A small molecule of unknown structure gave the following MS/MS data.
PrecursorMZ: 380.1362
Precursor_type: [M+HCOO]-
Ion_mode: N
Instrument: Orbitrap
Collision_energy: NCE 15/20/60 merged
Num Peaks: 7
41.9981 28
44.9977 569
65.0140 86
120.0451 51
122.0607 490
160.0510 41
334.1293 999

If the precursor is [M+HCOO]-, then M = 380.1362 - 44.9982 = 335.1380 Da.
Of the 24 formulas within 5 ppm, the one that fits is C18H17N5O2 (-0.7 ppm, RDBE 13).
Sub-formulas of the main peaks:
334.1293 C18H16N5O2-, loss of formic acid from the adduct (CH2O2)
122.0607 C7H8NO-, loss of C12H10N4O3
120.0451 C7H6NO-, loss of C12H12N4O3
Substructure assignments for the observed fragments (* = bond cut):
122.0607 *Nc1cc(O)ccc1C
120.0451 *c1cccc(C(N)=O)c1
Structure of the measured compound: Lck inhibitor 2, C18H17N5O2, Cc1ccc(O)cc1Nc1ccnc(Nc2cccc(C(N)=O)c2)n1.
